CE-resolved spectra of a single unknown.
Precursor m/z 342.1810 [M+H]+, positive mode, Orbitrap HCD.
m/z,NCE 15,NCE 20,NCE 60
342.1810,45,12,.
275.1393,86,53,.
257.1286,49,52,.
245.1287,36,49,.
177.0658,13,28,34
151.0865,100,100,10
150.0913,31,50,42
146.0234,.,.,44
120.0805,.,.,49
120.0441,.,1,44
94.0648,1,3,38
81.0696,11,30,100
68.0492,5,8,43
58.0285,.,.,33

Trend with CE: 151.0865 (C8H11N2O+) dominant early, 81.0696 (C6H9+) dominant late.
- Which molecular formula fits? C19H23N3O3
- Structure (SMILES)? c1ccc(NC(=O)CC2(n3cccc3)CCOCC2)cc1C(=O)NC
